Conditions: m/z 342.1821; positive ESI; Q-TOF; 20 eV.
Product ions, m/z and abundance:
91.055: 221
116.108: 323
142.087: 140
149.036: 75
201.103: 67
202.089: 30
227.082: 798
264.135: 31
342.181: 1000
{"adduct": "[M+H]+", "formula": "C19H23N3O3", "smiles": "CC1CN(C(=O)Nc2ccnc(OCc3ccccc3)c2)CC1CO", "name": "(3S,4S)-N-[2-(benzyloxy)pyridin-4-yl]-3-(hydroxymethyl)-4-methylpyrrolidine-1-carboxamide"}
